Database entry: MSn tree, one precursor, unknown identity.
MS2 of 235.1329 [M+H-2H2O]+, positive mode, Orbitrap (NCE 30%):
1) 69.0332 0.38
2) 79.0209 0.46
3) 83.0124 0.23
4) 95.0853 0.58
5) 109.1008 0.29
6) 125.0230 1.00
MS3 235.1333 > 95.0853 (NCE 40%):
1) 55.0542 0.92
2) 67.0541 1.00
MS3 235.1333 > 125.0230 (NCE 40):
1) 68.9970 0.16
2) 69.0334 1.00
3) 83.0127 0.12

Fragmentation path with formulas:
C14H19O3+ -(C7H8O3)-> C7H11+
C14H19O3+ -(C8H14)-> C6H5O3+
Predicted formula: C14H22O5. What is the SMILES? Cc1c(O)cc(CC(O)C(C)C(O)C(C)C)oc1=O.
